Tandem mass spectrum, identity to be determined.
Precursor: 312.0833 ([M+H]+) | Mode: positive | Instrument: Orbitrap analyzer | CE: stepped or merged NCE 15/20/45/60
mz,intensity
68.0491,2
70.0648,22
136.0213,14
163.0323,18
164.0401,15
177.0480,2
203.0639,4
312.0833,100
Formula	C13H17N3O2S2
Smiles	n1c(N2CCC(N(C)S(C)(=O)=O)C2)sc2ccccc12
